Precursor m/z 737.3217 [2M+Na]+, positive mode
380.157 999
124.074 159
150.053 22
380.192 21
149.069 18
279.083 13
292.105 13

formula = C17H22F3N3O2
groups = alcohol, aniline nitrogen, urea, benzene ring, pyrrolidine, trifluoromethyl
name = 3-[1-(hydroxymethyl)cyclobutyl]-1-{1-[2-(trifluoromethyl)phenyl]pyrrolidin-3-yl}urea
smiles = O=C(NC1CCN(c2ccccc2C(F)(F)F)C1)NC1(CO)CCC1
instrument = Bruker timsTOF Pro 2
collision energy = 60 eV
ccs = 264.2
